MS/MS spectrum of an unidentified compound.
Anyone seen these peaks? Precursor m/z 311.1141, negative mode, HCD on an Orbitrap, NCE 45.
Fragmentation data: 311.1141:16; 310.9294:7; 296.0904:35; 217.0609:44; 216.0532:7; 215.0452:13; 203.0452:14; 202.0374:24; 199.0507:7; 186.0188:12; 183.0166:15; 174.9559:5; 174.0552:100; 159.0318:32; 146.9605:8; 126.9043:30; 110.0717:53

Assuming [M-H]-, subtracting the adduct gives 311.1141 + 1.0073 = 312.1214 Da for the neutral.
The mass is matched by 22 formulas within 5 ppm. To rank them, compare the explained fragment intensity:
C16H16N4O3 -2.8 ppm, 85%
C8H18ClFN8O2 -3.7 ppm, 85%
C9H21N4O6P +4.8 ppm, 80%
C13H20ClF3N2O -0.8 ppm, 67%
C11H17ClN8O 0.0 ppm, 52%
Candidate C16H16N4O3 preferred (-2.8 ppm, RDBE 11); candidates such as C8H18ClFN8O2 achieve the same coverage only with more heteroatom kinds.
Candidate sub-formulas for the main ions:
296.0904 C15H12N4O3-, loss of a methyl radical (CH3)
217.0609 C11H9N2O3-, loss of C5H6N2
215.0452 C11H7N2O3-, loss of C5H8N2
203.0452 C10H7N2O3-, loss of C6H8N2
202.0374 C10H6N2O3-, loss of C6H9N2
174.0552 C10H8NO2-, loss of C6H7N3O
110.0717 C5H8N3-, loss of C11H7NO3
Formula C16H16N4O3 - structure COc1ccc2c(=O)c(C(=O)NCCc3cnc[nH]3)c[nH]c2c1.
